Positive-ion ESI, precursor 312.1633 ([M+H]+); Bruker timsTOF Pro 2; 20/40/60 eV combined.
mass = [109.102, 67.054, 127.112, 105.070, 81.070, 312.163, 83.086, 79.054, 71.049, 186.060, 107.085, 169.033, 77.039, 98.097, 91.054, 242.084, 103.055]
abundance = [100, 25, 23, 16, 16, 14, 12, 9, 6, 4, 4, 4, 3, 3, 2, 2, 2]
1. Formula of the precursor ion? C16H26NO3S+
2. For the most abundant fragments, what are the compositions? 127.112 C8H15O+; 109.102 C8H13+; 105.070 C8H9+; 83.086 C6H11+; 81.070 C6H9+; 79.054 C6H7+; 71.049 C4H7O+; 67.054 C5H7+
3. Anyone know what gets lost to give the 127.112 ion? C8H11NO2S
4. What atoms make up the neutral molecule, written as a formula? C16H25NO3S
5. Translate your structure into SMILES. Cc1ccc(C)c(S(=O)(=O)NC2CCOC(C(C)C)C2)c1
6. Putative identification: 2,5-dimethyl-N-[2-(propan-2-yl)oxan-4-yl]benzene-1-sulfonamide
